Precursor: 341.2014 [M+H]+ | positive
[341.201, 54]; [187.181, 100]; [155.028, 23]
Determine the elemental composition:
C16H28N4O2S
State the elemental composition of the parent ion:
C16H29N4O2S+
Q: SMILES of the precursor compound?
CNc1snc(C)c1C(=O)N1CCN(CC(O)C(C)(C)C)CC1
Which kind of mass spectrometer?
Bruker timsTOF Pro 2
Energy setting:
20 eV
CCS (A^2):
190.0
